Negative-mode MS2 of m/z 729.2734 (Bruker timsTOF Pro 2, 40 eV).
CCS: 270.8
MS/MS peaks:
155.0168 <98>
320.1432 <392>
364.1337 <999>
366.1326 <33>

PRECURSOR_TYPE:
[2M-H]-
What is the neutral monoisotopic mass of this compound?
365.1409
State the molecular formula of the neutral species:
C17H23N3O4S
Identify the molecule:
4-{[5-ethyl-1-(2-methylpropyl)-1H-pyrazol-4-yl]sulfamoyl}-2-methylbenzoic acid
Propose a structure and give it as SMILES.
CCc1c(NS(=O)(=O)c2ccc(C(=O)O)c(C)c2)cnn1CC(C)C
